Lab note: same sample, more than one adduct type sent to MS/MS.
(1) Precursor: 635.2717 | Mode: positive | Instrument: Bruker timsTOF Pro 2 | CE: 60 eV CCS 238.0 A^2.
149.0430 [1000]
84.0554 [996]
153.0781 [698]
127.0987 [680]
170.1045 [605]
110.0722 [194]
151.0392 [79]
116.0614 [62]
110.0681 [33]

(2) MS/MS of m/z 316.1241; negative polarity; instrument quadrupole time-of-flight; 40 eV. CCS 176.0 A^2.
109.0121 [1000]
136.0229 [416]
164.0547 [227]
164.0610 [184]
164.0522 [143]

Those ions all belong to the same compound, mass 317.1322 from 635.2717 as [2M+H]+, 317.1314 from 316.1241 as [M-H]-.
FORMULA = C15H19N5OS
FRAGMENTS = from the [M-H]- precursor, 164.0547 C9H10NS-, 136.0229 C7H6NS-, 109.0121 C6H5S-
SMILES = C(C)(NC(=O)NC1CCSc2ccccc21)c1nncn1C
NAME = 1-(3,4-dihydro-2H-1-benzothiopyran-4-yl)-3-[1-(4-methyl-4H-1,2,4-triazol-3-yl)ethyl]urea
